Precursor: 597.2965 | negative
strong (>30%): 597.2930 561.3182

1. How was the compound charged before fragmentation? [M+Cl]-
2. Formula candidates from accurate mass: C31H42N6O4 (+0.6 ppm), C27H51Cl2F3N2O2 (-1.5 ppm), C22H48ClFN6O7 (+2.5 ppm), C21H40F6N10O (-3.5 ppm); 123 CHNOPSFCl formulas within 5 ppm
3. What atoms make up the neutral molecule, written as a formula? C31H42N6O4
4. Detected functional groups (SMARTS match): amide; tertiary amine; urea; benzene ring; pyridine; piperidine
5. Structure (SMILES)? CCN1C(C)(C)CC(Oc2ccc(C(=O)Nc3ccc(NC(=O)Nc4cc(C(C)(C)C)on4)cc3)nc2)CC1(C)C
6. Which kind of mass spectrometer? Orbitrap ID-X
7. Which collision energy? 15% (normalized)
